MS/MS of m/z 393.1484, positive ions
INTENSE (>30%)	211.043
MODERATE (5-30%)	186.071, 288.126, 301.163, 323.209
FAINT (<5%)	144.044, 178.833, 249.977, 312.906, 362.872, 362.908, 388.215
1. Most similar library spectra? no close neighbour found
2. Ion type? [M+NH4]+
3. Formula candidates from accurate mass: C19H21NO5S (+1.4 ppm), C14H21F4NO4S (+4.9 ppm), C11H26ClN5O3S2 (-5.3 ppm); 103 CHNOPSFCl formulas within 10 ppm
4. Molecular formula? C19H21NO5S
5. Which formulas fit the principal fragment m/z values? 211.043 C10H11O3S+
6. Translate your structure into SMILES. CC1(C)Cc2cc(S(=O)(=O)NC(Cc3ccccc3)C(=O)O)ccc2O1
7. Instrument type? Bruker timsTOF Pro 2
8. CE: 20/40/60 eV combined
9. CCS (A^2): 280.8
